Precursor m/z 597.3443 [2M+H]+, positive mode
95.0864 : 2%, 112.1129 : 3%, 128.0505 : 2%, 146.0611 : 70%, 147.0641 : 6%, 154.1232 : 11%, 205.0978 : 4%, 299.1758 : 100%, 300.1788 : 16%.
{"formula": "C18H22N2O2", "precursor_ion": "C36H45N4O4+", "groups": "amide, lactam, benzene ring", "smiles": "O=C1CC(CC(=O)NC2CC3(CCC3)C2)c2ccccc2N1", "name": "2-(2-oxo-1,2,3,4-tetrahydroquinolin-4-yl)-N-{spiro[3.3]heptan-2-yl}acetamide", "instrument": "Bruker timsTOF Pro 2", "collision_energy": "stepped 20/40/60 eV", "ccs": "240.4"}
